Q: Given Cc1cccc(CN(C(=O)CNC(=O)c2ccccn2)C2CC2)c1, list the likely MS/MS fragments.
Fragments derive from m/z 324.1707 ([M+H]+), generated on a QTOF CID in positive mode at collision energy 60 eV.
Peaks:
| m/z | rel. int. |
|---|---|
| 77.0388 | 33 |
| 78.0341 | 50 |
| 79.0545 | 23 |
| 103.0287 | 3 |
| 103.0546 | 21 |
| 105.0703 | 100 |
| 106.0291 | 16 |
| 135.0556 | 5 |
| 166.0166 | 3 |
| 178.0162 | 2 |
CCS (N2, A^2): 179.3
